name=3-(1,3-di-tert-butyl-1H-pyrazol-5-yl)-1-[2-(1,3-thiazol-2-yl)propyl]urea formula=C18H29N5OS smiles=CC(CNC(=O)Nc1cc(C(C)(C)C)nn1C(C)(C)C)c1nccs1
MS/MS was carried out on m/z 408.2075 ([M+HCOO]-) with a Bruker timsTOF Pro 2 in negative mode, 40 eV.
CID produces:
# Abundant (>30%)
138.103 [C7H12N3-] 138.107
# Less abundant (5-30%)
194.160 194.167 [C11H20N3-] 194.170 237.174
